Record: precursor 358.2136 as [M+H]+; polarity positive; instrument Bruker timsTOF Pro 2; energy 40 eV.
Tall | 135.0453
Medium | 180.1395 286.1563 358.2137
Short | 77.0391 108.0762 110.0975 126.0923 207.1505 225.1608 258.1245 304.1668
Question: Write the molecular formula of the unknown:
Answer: C20H27N3O3
Question: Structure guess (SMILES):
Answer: COc1ccccc1-c1nc(C2CCN(CCOC3CCC3)CC2)no1
